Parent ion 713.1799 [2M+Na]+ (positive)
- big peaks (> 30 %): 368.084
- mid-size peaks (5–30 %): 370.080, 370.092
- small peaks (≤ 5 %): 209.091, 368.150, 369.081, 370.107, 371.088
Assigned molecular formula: C17H16FN3O2S
Instrument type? Bruker timsTOF Pro 2
Energy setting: 20/40/60 eV combined
CCS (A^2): 246.7
